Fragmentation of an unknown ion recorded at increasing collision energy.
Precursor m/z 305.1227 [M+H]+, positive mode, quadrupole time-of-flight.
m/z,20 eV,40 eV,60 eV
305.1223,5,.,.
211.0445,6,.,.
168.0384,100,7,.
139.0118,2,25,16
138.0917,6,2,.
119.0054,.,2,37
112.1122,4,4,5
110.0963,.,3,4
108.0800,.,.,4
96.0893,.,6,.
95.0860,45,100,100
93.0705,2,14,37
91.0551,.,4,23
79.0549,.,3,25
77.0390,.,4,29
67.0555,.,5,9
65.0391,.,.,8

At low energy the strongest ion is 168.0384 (C4H5F3N3O+), but at high energy 95.0860 (C7H11+) outgrows it.
Main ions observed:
168.0384 C4H5F3N3O+, 139.0118 C3H2F3N2O+, 119.0054 C3HF2N2O+, 95.0860 C7H11+, 77.0390 C6H5+
Composition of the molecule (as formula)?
C12H15F3N4O2
Any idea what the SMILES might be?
O=C(NCc1nc(C(F)(F)F)no1)NC1CCC=CCC1
Molecule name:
1-(cyclohept-4-en-1-yl)-3-{[3-(trifluoromethyl)-1,2,4-oxadiazol-5-yl]methyl}urea
